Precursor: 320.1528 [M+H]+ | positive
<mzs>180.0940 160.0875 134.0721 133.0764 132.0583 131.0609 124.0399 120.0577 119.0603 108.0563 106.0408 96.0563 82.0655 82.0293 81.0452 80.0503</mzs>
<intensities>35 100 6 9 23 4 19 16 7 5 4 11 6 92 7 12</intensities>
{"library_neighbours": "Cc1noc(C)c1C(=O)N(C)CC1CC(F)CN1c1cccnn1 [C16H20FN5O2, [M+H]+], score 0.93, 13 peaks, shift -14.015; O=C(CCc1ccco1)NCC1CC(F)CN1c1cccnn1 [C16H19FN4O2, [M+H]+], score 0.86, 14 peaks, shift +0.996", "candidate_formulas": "C15H18FN5O2 (+3.4 ppm), C14H22FNO6 (+7.5 ppm), C10H21N7O3S (+9.0 ppm); 34 CHNOPSFCl formulas within 10 ppm", "formula": "C15H18FN5O2", "fragments": "180.0940 C9H11FN3+, 133.0764 C8H9N2+, 124.0399 C6H6NO2+", "rdbe": "9", "smiles": "Cc1noc(C)c1C(=O)NCC1CC(F)CN1c1cccnn1", "instrument": "Bruker timsTOF Pro 2", "collision_energy": "60 eV", "ccs": "173.4"}
